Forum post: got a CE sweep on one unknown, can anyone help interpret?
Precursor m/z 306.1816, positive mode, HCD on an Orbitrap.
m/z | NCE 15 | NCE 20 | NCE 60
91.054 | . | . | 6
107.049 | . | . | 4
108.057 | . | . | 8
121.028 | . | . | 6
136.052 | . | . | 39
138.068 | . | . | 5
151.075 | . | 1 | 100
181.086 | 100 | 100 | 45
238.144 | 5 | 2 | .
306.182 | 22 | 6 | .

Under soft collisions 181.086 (C10H13O3+) leads; under hard collisions 151.075 (C9H11O2+) leads.
{"adduct": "[M+H]+", "formula": "C16H23N3O3", "smiles": "COc1cc(OC)c(OC)cc1CNCCCn1ccnc1"}
